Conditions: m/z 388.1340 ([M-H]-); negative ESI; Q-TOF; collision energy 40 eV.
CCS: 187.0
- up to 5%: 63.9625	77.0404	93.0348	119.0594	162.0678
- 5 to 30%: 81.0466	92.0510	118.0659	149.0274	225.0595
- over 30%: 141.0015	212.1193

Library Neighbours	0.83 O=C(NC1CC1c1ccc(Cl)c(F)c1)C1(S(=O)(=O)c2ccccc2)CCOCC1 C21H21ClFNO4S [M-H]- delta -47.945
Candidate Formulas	C19H23N3O4S (+0.9 ppm), C15H27F3NO3PS (+2.9 ppm), C16H33Cl2NOS2 (+8.3 ppm), C15H33ClNO2PS2 (+8.7 ppm), C15H27Cl2F2N3O2 (-9.2 ppm); 110 CHNOPSFCl formulas within 10 ppm
Formula	C19H23N3O4S
Precursor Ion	C19H22N3O4S-
Fragments	225.0595 C11H13O3S-; 212.1193 C13H14N3-; 162.0678 C8H8N3O-; 149.0274 C5H9O3S-; 141.0015 C6H5O2S-; 92.0510 C6H6N-; 81.0466 C4H5N2-; 77.0404 C6H5-
Smiles	C1COCCC1(C(=O)NC1CCc2[nH]ncc2C1)S(=O)(=O)c1ccccc1
